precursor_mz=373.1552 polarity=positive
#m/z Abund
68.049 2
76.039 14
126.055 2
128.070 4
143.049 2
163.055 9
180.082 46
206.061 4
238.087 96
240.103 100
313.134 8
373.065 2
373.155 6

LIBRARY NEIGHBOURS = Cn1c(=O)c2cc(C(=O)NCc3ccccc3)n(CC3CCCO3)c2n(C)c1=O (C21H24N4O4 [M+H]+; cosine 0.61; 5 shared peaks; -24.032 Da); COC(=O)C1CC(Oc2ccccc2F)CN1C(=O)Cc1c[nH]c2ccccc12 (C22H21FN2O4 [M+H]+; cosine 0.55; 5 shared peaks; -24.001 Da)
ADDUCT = [M+H]+
CANDIDATE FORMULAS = C20H21FN2O4 (-1.6 ppm), C12H23ClF2N6O3 (-2.4 ppm), C11H20F4N8S (+3.1 ppm); 51 CHNOPSFCl formulas within 5 ppm
FORMULA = C20H21FN2O4
FRAGMENTS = 313.134 C18H18FN2O2+; 240.103 C12H15FNO3+; 238.087 C12H13FNO3+; 180.082 C10H11FNO+; 163.055 C10H8FO+
GROUPS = ester; methoxy; urea; benzene ring; pyrrolidine; aryl fluoride
SMILES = COC(=O)C1CC(Oc2ccccc2F)CN1C(=O)Nc1cccc(C)c1
INSTRUMENT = Orbitrap ID-X
COLLISION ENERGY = NCE 20%
